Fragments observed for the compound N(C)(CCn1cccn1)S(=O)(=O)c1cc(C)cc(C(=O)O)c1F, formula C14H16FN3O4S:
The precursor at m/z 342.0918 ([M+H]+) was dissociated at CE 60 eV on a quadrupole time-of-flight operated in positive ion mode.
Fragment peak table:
75.0236   3
77.0394   100
81.0456   4
83.0299   5
89.0393   5
95.0298   25 = C6H4F+
97.0455   70 = C6H6F+
105.0341   25 = C7H5O+
107.0298   5 = C7H4F+
109.0452   5 = C7H6F+
125.0402   14 = C7H6FO+
133.0293   10
141.0349   2 = C7H6FO2+
153.0349   4 = C8H6FO2+
CCS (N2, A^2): 174.8
